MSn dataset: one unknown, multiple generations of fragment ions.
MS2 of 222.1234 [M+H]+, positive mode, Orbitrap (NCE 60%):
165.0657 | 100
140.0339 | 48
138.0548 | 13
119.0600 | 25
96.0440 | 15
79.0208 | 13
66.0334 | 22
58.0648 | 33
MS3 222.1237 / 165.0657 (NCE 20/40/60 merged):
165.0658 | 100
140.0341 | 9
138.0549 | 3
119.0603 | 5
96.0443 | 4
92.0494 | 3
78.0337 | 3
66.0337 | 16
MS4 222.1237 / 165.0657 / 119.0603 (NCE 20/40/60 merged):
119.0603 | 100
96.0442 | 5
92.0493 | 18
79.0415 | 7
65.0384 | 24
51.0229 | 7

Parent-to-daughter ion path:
C11H16N3O2+, minus C3H7N gives C8H9N2O2+, minus CH2O2 gives C7H7N2+
- Assigned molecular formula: C11H15N3O2
- Structure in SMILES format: CN1CCN(c2cc(C(=O)O)ccn2)CC1
